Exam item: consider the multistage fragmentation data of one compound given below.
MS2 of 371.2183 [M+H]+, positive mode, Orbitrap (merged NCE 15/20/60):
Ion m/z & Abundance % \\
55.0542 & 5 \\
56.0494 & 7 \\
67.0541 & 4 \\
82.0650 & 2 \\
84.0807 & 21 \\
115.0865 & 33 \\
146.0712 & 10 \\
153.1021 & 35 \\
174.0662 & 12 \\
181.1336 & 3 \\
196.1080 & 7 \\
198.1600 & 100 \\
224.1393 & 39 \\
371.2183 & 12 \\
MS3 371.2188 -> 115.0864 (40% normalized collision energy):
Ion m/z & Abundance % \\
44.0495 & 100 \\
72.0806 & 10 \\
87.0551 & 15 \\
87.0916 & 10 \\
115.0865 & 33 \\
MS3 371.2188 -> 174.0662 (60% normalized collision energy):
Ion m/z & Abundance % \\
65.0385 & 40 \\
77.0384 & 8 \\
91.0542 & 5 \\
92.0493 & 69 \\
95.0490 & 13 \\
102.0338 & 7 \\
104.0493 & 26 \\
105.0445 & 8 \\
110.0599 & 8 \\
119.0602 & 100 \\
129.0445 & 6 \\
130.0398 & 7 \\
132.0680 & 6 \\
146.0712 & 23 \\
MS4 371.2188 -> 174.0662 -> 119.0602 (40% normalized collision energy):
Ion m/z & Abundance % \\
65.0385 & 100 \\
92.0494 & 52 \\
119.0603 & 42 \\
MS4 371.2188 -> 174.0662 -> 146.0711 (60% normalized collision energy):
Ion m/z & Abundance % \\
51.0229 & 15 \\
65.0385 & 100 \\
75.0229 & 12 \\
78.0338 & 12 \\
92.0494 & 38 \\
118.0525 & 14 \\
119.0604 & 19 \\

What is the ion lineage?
C19H27N6O2+ -(C14H16N4O)-> C5H11N2O+
C19H27N6O2+ -(C10H19N3O)-> C9H8N3O+ -(C2HNO)-> C7H7N2+
C19H27N6O2+ -(C10H19N3O)-> C9H8N3O+ -(CO)-> C8H8N3+
Proposed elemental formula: C19H26N6O2. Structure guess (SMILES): CCN1CCN(C2CCN(C(=O)Nc3ccc(C)c4cn[nH]c34)CC2)C1=O.
